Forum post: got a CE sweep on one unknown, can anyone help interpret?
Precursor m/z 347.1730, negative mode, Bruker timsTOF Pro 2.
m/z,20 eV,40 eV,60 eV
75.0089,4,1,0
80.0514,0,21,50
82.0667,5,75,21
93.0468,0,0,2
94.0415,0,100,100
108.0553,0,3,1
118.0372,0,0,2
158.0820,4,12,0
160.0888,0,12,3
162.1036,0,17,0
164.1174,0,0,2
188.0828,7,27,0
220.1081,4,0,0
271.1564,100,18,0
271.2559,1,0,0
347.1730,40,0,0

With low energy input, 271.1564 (C15H19N4O-) is the prominent product ion; with high energy input, 94.0415 (C4H4N3-) is.
- Ion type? [M-H]-
- Write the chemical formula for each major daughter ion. 271.1564 C15H19N4O-; 188.0828 C10H10N3O-; 162.1036 C9H12N3-; 160.0888 C9H10N3-; 158.0820 C7H12NO3-; 94.0415 C4H4N3-; 82.0667 C5H8N-; 80.0514 C5H6N-
- Candidate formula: C17H24N4O4
- Molecular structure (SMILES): COCC1(C(=O)O)CCCN1C(=O)C1CCN(c2cnccn2)CC1
